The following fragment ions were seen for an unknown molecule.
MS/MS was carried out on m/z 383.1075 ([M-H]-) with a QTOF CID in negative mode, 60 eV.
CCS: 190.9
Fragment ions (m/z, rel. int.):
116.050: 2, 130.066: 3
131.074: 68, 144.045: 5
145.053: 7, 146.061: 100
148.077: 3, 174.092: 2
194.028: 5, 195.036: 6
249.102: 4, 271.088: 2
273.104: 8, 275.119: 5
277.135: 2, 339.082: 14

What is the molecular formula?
C20H20N2O4S
What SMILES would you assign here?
CC(=O)N1CCCc2ccc(S(=O)(=O)Nc3ccc4occ(C)c4c3)cc21
Molecule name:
1-acetyl-N-(3-methyl-1-benzofuran-5-yl)-1,2,3,4-tetrahydroquinoline-7-sulfonamide
